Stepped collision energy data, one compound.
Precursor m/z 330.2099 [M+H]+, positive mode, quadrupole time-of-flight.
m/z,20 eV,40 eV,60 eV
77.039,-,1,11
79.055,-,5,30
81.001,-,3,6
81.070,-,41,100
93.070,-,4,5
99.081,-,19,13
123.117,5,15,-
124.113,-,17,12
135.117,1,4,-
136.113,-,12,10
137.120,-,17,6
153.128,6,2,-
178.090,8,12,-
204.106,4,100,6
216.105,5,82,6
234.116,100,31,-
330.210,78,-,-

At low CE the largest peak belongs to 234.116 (C10H20NO3S+); by high CE, 81.070 (C6H9+) is largest.
Fragments: 234.116 C10H20NO3S+; 216.105 C10H18NO2S+; 204.106 C9H18NO2S+; 178.090 C7H16NO2S+; 137.120 C9H15N+; 136.113 C9H14N+; 124.113 C8H14N+; 123.117 C9H15+
Formula: C17H31NO3S
Smiles: CS(=O)(=O)C1CCCCC1NC1CCOC2(CCCCC2)C1
Name: N-(2-methanesulfonylcyclohexyl)-1-oxaspiro[5.5]undecan-4-amine
